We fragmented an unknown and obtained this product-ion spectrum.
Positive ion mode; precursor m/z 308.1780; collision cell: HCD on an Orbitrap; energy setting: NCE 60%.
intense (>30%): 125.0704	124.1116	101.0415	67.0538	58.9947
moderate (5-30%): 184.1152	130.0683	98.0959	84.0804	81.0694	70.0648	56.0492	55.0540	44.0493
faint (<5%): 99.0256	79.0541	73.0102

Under [M+H]+, neutral M equals 308.1780 - 1.0073 = 307.1707 Da.
8 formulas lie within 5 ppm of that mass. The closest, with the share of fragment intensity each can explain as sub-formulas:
C13H23F2N3O3 -0.1 ppm, 66%
C18H26ClNO +1.4 ppm, 56%
C9H22FN9S +1.4 ppm, 85%
C16H25N3OS -3.6 ppm, 95%
C16H22FN3O2 +3.6 ppm, 66%
Fragment-based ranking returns C16H25N3OS; error = -3.6 ppm, RDBE = 6.
Annotated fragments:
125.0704 C6H9N2O+, loss of C10H17NS
124.1116 C8H14N+, loss of C8H12N2OS
101.0415 C5H9S+, loss of C11H17N3O
67.0538 C5H7+, loss of C11H19N3OS
58.9947 C2H3S+, loss of C14H23N3O
Cleaved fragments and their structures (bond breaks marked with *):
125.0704 *Oc1ncc(CC)cn1
101.0415 *C1CCSCC1
Output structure CCc1cnc(OC2CCN(C3CCSCC3)CC2)nc1, formula C16H25N3OS.
